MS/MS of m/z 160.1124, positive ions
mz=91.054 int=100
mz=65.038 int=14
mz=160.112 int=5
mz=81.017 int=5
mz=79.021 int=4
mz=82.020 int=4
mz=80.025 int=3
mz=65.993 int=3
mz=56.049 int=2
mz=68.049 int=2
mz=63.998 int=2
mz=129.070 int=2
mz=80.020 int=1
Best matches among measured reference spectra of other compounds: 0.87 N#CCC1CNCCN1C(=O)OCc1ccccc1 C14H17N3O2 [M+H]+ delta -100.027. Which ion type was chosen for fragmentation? [M+H]+. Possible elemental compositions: C11H13N (+2.0 ppm). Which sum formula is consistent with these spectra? C11H13N. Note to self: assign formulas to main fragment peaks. 91.054 C7H7+, 65.038 C5H5+. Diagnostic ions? 91.054 = benzyl/tropylium. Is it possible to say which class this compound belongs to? Benzenoids > Benzene and substituted derivatives > Phenylmethylamines. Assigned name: pargyline. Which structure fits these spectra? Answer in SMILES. C#CCN(C)Cc1ccccc1. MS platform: Orbitrap ID-X. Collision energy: merged NCE 20/30/60.
